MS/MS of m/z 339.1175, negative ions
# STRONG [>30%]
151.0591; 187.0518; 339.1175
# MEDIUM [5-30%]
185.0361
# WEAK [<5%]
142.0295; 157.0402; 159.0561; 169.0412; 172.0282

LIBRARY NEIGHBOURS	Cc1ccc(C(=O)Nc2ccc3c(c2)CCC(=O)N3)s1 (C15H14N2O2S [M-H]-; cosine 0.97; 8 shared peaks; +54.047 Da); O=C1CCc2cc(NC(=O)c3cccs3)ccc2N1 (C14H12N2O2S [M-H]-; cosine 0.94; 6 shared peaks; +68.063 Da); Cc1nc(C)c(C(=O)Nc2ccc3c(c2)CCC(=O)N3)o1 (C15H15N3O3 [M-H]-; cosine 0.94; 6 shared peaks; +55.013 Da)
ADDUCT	[M-H]-
NEUTRAL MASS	340.1245
FORMULA	C19H20N2O2S
PRECURSOR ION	C19H19N2O2S-
FRAGMENTS	187.0518 C10H7N2O2-; 169.0412 C10H5N2O-; 151.0591 C9H11S-
RDBE	11
SMILES	C1CCCCc2cc(C(=O)Nc3ccc4c(c3)CCC(=O)N4)sc21
INSTRUMENT	Bruker timsTOF Pro 2
COLLISION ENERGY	stepped 20/40/60 eV
CCS	193.4
